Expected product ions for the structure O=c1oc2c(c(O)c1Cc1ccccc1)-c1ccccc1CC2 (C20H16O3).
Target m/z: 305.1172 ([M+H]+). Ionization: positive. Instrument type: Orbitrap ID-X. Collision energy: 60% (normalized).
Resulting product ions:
peak_list = [(199.0752, 100, "C13H11O2+"), (129.0697, 92), (227.0702, 75, "C14H11O3+"), (157.0646, 72, "C11H9O+"), (117.0697, 57), (173.0597, 42, "C11H9O2+"), (143.0854, 38), (128.0619, 33)]
